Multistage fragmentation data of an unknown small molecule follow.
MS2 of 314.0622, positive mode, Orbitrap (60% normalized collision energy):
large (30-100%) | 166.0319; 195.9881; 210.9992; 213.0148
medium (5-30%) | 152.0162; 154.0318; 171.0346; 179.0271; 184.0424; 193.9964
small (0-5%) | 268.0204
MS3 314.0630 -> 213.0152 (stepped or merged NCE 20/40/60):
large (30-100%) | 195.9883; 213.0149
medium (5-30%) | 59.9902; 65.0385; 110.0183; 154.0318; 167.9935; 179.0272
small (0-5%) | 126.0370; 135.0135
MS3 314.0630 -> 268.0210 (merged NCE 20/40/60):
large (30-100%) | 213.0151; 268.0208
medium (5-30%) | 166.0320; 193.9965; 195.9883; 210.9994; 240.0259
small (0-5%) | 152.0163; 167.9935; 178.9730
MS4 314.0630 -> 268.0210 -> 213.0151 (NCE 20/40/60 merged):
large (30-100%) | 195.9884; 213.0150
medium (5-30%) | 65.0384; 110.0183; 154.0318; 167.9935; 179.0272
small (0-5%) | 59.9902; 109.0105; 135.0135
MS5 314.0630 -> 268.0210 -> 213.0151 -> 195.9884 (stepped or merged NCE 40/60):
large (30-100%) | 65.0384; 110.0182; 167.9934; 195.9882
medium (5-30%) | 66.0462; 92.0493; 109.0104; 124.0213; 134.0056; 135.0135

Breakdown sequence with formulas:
C12H16N3O3S2+ -(C4H7NO2)-> C8H9N2OS2+
C12H16N3O3S2+ -(C2H6O)-> C10H10N3O2S2+ -(C2HNO)-> C8H9N2OS2+ -(H3N)-> C8H6NOS2+
1. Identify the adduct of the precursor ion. [M+H]+
2. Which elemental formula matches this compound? C12H15N3O3S2
3. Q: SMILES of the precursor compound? CCOC(=O)CSc1nc2sc(C)c(C)c2c(=O)n1N
